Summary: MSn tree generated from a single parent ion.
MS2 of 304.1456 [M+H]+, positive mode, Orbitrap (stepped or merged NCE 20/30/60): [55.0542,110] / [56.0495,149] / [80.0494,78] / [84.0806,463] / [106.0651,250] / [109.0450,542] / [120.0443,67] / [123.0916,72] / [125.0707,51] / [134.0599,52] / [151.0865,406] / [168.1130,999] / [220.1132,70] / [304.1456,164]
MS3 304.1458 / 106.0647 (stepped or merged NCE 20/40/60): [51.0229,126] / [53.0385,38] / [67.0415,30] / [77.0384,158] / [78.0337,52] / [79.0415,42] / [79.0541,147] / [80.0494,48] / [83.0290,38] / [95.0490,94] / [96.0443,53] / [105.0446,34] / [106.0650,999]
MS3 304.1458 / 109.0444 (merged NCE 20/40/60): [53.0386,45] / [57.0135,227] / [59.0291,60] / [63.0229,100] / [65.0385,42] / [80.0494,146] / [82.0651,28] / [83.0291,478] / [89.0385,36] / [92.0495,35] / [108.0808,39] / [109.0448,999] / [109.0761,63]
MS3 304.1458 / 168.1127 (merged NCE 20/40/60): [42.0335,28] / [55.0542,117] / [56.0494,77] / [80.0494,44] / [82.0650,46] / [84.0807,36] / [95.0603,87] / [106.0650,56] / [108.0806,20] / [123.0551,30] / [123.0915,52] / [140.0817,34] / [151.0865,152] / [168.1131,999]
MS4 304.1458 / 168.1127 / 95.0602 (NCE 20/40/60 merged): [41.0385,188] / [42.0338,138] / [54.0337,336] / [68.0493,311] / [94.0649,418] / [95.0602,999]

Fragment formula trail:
C16H19FN3O2+, minus C9H11FN2O2 gives C7H8N+
C16H19FN3O2+, minus C9H13N3O2 gives C7H6F+
C16H19FN3O2+, minus C8H5FO gives C8H14N3O+, minus C3H7NO gives C5H7N2+
- Determine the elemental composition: C16H18FN3O2
- Which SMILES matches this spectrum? Nc1cc(C2CCN(C(=O)Cc3cccc(F)c3)CC2)no1
- Molecule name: 1-[4-(5-AMINO-1,2-OXAZOL-3-YL)PIPERIDIN-1-YL]-2-(3-FLUOROPHENYL)ETHAN-1-ONE
